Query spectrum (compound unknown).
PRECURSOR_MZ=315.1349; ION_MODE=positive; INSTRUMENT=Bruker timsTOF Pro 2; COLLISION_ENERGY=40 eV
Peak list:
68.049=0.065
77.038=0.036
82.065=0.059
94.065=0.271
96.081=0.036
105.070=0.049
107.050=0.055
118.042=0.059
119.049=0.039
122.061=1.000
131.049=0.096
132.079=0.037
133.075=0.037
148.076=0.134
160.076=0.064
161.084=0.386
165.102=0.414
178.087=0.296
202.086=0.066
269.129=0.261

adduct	[M+H]+
precursor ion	C17H19N2O4+
fragments	165.102 C9H13N2O+; 161.084 C10H11NO+; 122.061 C7H8NO+
formula	C17H18N2O4
rdbe	10
groups	carboxylic acid, tertiary amine, benzene ring
smiles	O=C(O)C1c2ccccc2OCCN1Cc1cc(C2CC2)no1
